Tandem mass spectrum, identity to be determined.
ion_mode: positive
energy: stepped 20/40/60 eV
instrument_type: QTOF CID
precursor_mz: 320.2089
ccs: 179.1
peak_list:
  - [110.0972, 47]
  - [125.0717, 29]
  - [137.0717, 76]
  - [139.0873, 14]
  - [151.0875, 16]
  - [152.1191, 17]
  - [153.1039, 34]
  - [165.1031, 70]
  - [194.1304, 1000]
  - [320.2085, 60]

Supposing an [M+H]+ ion, M works out to 320.2089 - 1.0073 = 319.2016 Da.
10 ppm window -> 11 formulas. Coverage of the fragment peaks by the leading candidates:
C13H26FN5O3 -1.1 ppm, 100%
C16H25N5O2 +2.5 ppm, 100%
C14H30N3O3P -2.7 ppm, 94%
C15H30ClN3O2 -3.2 ppm, 80%
C11H26ClN9 +5.2 ppm, 94%
Tie-break: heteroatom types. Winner C16H25N5O2 (+2.5 ppm, RDBE 7); runner-up C13H26FN5O3 needs more element kinds.
My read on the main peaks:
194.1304 C10H16N3O+, loss of C6H10N2O
165.1031 C9H13N2O+, loss of C7H13N3O
153.1039 C8H13N2O+, loss of C8H13N3O
137.0717 C7H9N2O+, loss of C9H17N3O
110.0972 C7H12N+, loss of C9H14N4O2
Conclusion: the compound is Cc1nnc(C2CCCN(Cc3nc(CC(C)C)no3)C2C)o1, formula C16H25N5O2.
